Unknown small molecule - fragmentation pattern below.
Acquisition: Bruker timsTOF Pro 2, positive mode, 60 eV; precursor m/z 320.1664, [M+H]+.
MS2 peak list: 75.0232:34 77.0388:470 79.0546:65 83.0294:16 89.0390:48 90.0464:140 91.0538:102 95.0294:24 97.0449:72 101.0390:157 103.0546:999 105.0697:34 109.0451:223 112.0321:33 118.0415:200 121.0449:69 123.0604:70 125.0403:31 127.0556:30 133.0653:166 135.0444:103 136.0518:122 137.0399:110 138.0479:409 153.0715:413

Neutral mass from [M+H]+: 320.1664 - 1.0073 = 319.1591 Da.
Neutral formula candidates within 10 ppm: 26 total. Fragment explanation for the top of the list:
C11H22FN7OS +0.2 ppm, 96%
C18H22FNO3 +2.4 ppm, 100%
C11H19F2N7O2 +7.2 ppm, 96%
C13H20F3N5O -9.0 ppm, 96%
Chosen: C18H22FNO3. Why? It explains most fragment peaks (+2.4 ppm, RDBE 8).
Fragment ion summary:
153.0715 C9H10FO+, loss of C9H13NO2
138.0479 C8H7FO+, loss of C10H16NO2
109.0451 C7H6F+, loss of C11H17NO3; fluorobenzyl
103.0546 C8H7+, loss of C10H16FNO3
77.0388 C6H5+, loss of C12H18FNO3; phenyl
Assign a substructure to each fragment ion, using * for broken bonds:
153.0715 *C(C)c1ccc(OC)cc1F
Spectrum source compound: COc1ccc(C(C)NCc2cccc(OC)c2OC)c(F)c1, C18H22FNO3.
